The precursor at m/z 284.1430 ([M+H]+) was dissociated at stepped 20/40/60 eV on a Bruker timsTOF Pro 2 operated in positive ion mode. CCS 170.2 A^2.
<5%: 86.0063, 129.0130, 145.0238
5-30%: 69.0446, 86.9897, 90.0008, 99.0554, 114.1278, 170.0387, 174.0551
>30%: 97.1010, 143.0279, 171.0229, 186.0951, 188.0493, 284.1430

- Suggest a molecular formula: C13H21N3O2S
- What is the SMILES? Cc1noc(CSCC(=O)NC2CCC(C)CC2)n1
